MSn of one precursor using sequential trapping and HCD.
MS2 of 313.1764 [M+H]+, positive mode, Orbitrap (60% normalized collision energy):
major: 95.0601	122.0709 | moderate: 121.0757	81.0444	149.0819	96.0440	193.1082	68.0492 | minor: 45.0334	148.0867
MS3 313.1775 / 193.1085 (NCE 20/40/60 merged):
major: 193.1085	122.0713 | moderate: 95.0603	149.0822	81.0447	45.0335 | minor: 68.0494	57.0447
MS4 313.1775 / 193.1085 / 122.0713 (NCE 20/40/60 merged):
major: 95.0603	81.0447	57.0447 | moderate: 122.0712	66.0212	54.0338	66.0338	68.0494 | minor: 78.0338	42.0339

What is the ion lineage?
C16H21N6O+, minus C7H8N2 gives C9H13N4O+, minus C3H5NO gives C6H8N3+
Based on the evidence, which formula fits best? C16H20N6O
Molecular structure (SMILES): CNc1nc(C)cc(C(=O)N2CCN(c3ccccn3)CC2)n1
